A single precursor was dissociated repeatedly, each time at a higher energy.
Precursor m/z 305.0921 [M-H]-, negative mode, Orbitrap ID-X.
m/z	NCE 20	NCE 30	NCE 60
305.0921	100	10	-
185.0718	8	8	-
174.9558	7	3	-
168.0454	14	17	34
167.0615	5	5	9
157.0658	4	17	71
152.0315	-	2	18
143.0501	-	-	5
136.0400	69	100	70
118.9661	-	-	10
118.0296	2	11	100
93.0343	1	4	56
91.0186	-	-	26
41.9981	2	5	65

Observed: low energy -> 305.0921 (C18H13N2O3-) base peak; high energy -> 118.0296 (C7H4NO-) base peak.
Note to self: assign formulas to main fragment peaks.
168.0454 C11H6NO-, 136.0400 C7H6NO2-, 118.0296 C7H4NO-, 93.0343 C6H5O-, 91.0186 C6H3O-, 41.9981 CNO-
Molecular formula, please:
C18H14N2O3
Class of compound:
Naphthalenes / Naphthols and derivatives
Putative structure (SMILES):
O=C(NN=Cc1c(O)ccc2ccccc12)c1ccccc1O
Proper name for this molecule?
HNASH
